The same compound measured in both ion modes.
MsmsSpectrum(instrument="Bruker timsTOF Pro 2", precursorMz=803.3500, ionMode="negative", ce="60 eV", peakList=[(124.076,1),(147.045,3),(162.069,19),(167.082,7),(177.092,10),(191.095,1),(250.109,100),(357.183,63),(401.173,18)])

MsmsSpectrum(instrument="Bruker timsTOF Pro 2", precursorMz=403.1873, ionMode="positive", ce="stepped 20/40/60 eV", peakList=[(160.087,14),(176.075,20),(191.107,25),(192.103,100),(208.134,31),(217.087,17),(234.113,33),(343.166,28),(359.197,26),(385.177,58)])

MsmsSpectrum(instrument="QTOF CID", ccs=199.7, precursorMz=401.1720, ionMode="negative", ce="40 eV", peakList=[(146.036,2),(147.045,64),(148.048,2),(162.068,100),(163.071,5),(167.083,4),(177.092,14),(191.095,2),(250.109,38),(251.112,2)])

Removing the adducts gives 402.1786 from 803.3500 as [2M-H]-; 402.1800 from 403.1873 as [M+H]+; 402.1793 from 401.1720 as [M-H]-.
{"formula": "C21H26N2O6", "fragments": "from the [2M-H]- precursor, 401.173 C21H25N2O6-; 357.183 C20H25N2O4-; 250.109 C13H16NO4-; 177.092 C11H13O2-; 167.082 C8H11N2O2-", "smiles": "c1(C)onc(C)c1CCC(=O)N1CCc2cc(OC)c(OC)cc2C1CC(=O)O"}
